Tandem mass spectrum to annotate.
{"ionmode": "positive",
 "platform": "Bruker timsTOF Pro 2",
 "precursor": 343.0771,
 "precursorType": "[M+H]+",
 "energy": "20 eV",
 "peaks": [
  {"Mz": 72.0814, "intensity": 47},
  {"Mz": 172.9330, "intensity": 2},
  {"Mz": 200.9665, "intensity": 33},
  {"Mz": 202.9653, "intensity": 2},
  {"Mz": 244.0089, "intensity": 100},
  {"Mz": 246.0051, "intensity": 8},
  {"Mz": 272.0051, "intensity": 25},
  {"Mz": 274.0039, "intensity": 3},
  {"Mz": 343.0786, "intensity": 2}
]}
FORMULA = C13H19BrN4O2
SMILES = CCn1ncc(Br)c1C(=O)NC(C)C(=O)N1CCCC1
